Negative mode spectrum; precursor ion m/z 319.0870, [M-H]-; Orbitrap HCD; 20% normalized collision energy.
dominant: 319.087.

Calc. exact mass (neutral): 320.0943. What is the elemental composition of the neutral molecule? C14H16N4O3S.
